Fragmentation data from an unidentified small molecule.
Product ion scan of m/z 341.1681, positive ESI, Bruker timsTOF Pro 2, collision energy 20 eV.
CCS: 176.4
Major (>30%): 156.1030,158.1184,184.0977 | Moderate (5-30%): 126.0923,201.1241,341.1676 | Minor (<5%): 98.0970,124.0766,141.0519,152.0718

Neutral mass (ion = [M+H]+): 341.1681 - 1.0073 = 340.1608 Da.
Formula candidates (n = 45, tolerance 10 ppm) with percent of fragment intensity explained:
C12H20N8O4 +0.2 ppm, 100%
C14H23F3N2O4 -0.5 ppm, 100%
C17H22F2N2O3 +2.9 ppm, 100%
C16H24N2O6 -7.7 ppm, 100%
Fragment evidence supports C17H22F2N2O3 and C12H20N8O4 equally; accepted formula C17H22F2N2O3 at +2.9 ppm with RDBE 7.
Product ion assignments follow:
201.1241 C9H17N2O3+, loss of C8H6F2
184.0977 C9H14NO3+, loss of C8H9F2N
158.1184 C8H16NO2+, loss of C9H7F2NO
156.1030 C8H14NO2+, loss of C9H9F2NO
126.0923 C7H12NO+, loss of C10H11F2NO2
98.0970 C6H12N+, loss of C11H11F2NO3
Interpreted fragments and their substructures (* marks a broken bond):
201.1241 *NC(=O)N1CCC(C(=O)OC)C(C)C1
184.0977 *C(=O)N1CCC(C(=O)OC)C(C)C1
158.1184 *N1CCC(C(=O)OC)C(C)C1
156.1030 *N1CCC(C(=O)OC)C(C)C1
We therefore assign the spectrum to COC(=O)C1CCN(C(=O)NC(C)c2cccc(F)c2F)CC1C, a compound of formula C17H22F2N2O3.
